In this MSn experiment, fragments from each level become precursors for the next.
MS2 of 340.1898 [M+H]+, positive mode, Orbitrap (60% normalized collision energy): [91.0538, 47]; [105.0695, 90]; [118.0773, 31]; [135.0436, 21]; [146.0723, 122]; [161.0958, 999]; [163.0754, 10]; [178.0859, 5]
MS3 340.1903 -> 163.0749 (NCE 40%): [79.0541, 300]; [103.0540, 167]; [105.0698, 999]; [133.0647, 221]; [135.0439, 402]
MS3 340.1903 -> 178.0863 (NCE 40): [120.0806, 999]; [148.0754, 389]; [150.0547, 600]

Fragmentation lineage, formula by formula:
C21H26NO3+ -(C11H15NO)-> C10H11O2+
C21H26NO3+ -(C11H14O)-> C10H12NO2+
Question: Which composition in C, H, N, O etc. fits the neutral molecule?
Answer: C21H25NO3
Question: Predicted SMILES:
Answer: c12cc(NC(=O)c3ccc(C(C)(C)C)cc3)c(CCC)cc1OCO2
